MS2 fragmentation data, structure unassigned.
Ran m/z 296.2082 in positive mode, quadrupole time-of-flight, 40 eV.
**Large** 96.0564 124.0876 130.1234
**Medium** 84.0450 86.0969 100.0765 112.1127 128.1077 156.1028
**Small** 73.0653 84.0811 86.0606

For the [M+H]+ case the neutral comes to 296.2082 - 1.0073 = 295.2009 Da.
Mass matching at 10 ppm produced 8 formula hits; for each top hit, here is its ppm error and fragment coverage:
C14H25N5O2 +0.3 ppm, 100%
C11H26FN5O3 -3.5 ppm, 90%
C13H29NO6 +4.9 ppm, 27%
C12H30N3O3P -5.3 ppm, 38%
C14H30FNO2S +9.5 ppm, 38%
The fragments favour C14H25N5O2 (+0.3 ppm; RDBE 5).
Explaining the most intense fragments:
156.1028 C8H14NO2+, loss of C6H12N4
130.1234 C7H16NO+, loss of C7H10N4O
128.1077 C7H14NO+, loss of C7H12N4O
124.0876 C6H10N3+, loss of C8H16N2O2
112.1127 C7H14N+, loss of C7H12N4O2
100.0765 C5H10NO+, loss of C9H16N4O
96.0564 C4H6N3+, loss of C10H20N2O2
86.0969 C5H12N+, loss of C9H14N4O2
84.0450 C4H6NO+, loss of C10H20N4O
Substructure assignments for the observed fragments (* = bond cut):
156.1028 *C(=O)N1CCCOC(CC)C1
130.1234 *N1CCCOC(CC)C1
128.1077 *N1CCCOC(CC)C1
124.0876 *Cc1nn(CC)nc1C
We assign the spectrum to 2-ethyl-N-[(2-ethyl-5-methyl-2H-1,2,3-triazol-4-yl)methyl]-1,4-oxazepane-4-carboxamide, formula C14H25N5O2, SMILES CCC1CN(C(=O)NCc2nn(CC)nc2C)CCCO1.
Alternative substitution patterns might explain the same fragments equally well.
